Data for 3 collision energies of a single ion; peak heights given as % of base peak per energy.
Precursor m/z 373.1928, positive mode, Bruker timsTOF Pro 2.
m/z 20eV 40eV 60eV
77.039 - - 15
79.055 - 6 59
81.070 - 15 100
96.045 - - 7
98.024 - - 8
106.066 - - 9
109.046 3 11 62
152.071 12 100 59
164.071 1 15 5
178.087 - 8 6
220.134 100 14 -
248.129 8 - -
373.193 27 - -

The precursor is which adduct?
[M+H]+
What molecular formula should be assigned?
C21H25FN2O3
Which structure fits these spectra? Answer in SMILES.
CC(C)CC(C(=O)NCc1ccccc1F)N1C(=O)C2CC=CCC2C1=O
